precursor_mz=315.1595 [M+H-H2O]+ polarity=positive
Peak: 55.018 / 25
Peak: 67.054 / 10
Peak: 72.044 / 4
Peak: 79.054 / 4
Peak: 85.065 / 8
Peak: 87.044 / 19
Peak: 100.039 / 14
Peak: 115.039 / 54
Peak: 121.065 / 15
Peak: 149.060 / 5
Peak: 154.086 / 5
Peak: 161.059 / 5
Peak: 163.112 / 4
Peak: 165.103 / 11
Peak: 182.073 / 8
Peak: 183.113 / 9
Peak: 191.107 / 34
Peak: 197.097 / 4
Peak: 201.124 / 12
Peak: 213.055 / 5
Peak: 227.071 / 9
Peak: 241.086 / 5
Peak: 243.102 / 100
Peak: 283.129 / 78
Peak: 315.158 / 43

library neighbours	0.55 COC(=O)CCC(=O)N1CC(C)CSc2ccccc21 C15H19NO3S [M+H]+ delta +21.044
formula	C19H24O5
precursor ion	C19H23O4+
smiles	Cc1cc(O)cc(Oc2cc(C)c(CC(O)C(C)(C)O)c(O)c2)c1
instrument	Orbitrap ID-X
collision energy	NCE 15/20/60 merged
